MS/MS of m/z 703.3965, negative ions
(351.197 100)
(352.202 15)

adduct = [2M-H]-
formula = C19H24N6O
precursor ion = C38H47N12O2-
fragments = 351.197 C19H23N6O-
instrument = Bruker timsTOF Pro 2
collision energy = 20/40/60 eV combined
ccs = 260.5
